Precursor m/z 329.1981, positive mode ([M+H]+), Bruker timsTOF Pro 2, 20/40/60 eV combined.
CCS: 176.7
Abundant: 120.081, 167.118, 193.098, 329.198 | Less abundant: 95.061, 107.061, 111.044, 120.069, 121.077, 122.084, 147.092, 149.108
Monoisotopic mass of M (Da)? 328.1899. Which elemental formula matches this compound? C18H24N4O2. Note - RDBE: 9. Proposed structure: Cc1cc(C)c(CNC(=O)C2CCCOC2c2nccn2C)cn1.
